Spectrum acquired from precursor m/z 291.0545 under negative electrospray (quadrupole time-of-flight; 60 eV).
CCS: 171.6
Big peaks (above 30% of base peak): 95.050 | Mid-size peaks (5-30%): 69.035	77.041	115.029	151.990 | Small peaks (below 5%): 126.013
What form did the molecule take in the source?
[M-H]-
Mass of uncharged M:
292.0615
Assign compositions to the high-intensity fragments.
151.990 C7H3ClNO-; 126.013 C6H5ClN-; 115.029 C7H3N2-; 95.050 C6H7O-; 77.041 C6H5-; 69.035 C4H5O-
Looking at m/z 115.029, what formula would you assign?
C7H3N2-
What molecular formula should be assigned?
C14H13ClN2O3
Determine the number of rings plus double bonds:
9
What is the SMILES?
CCc1ccc(C(=O)Nc2ccc(C(N)=O)c(Cl)c2)o1
